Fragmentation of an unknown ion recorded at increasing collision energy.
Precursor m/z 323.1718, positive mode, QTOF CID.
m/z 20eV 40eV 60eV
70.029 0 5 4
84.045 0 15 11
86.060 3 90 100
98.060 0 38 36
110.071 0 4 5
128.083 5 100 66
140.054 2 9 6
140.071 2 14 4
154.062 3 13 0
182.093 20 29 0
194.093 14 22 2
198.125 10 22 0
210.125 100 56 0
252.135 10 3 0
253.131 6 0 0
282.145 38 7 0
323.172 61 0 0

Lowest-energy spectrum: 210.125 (C10H16N3O2+) on top. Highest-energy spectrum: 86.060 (C4H8NO+) on top.
Q: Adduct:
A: [M+H]+
Q: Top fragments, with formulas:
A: 252.135 C12H18N3O3+, 210.125 C10H16N3O2+, 198.125 C9H16N3O2+, 194.093 C9H12N3O2+, 182.093 C8H12N3O2+, 154.062 C6H8N3O2+, 140.071 C7H10NO2+, 128.083 C5H10N3O+
Q: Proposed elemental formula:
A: C15H22N4O4
Q: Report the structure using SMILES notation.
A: CC(=O)N1CC(C(=O)N2CCOC(c3noc(C(C)C)n3)C2)C1
